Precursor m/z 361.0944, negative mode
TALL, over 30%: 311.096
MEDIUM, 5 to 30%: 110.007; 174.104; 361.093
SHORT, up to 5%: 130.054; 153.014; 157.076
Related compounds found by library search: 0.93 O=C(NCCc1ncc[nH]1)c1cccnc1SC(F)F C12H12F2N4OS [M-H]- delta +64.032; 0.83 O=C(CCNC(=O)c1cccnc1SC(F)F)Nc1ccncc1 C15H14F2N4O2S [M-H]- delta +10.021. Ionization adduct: [M-H]-. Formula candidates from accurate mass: C17H16F2N4OS (+1.1 ppm), C12H16F6N4S (+4.7 ppm), C11H15FN6O7 (+8.4 ppm), C21H18ClF3 (-8.9 ppm); 116 CHNOPSFCl formulas within 10 ppm. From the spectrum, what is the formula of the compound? C17H16F2N4OS. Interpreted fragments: 311.096 C16H15N4OS-; 174.104 C10H12N3-; 110.007 C5H4NS-. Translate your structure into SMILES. O=C(NCCCc1nc2ccccc2[nH]1)c1cccnc1SC(F)F. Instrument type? Bruker timsTOF Pro 2. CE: stepped 20/40/60 eV. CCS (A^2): 193.1.
